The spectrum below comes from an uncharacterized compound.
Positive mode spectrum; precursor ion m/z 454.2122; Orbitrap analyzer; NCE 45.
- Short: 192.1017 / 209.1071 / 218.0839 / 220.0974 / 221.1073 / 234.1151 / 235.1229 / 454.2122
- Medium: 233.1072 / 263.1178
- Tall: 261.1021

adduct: [M+H]+
formula: C28H27N3O3
groups: amide, methoxy, benzene ring, pyridine
smiles: COc1cc2c(cc1OC)CN(C(=O)C=Cc1c(-c3ccccc3)n(C)c3ncccc13)CC2
name: SIS3 free base
